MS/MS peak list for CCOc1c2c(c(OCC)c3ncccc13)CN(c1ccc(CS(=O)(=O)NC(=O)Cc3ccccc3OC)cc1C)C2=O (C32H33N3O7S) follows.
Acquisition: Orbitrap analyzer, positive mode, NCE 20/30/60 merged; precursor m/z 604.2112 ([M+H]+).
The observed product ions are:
105.0698 10
120.0807 20
172.0396 3
173.0474 2
188.0346 4
200.0346 47
200.0707 6
228.0662 18
228.1028 3
256.0976 2
289.0984 9
290.1061 4
317.0934 56
318.1010 10
319.1090 3
332.1165 2
334.0963 4
375.1710 100
391.1670 5
